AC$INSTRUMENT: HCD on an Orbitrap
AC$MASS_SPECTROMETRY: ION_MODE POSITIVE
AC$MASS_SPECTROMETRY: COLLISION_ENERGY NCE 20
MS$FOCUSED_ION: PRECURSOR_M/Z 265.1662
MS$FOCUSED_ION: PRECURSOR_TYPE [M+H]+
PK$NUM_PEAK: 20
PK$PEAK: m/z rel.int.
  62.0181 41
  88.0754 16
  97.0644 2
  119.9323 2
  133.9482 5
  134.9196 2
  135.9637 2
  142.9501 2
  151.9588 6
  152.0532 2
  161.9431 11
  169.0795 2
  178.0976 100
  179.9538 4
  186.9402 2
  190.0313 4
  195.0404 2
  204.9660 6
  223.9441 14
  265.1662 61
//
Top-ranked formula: C13H20N4O2
What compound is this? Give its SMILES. CC(C)(C)c1ncc(NC(=O)N2CCOCC2)cn1
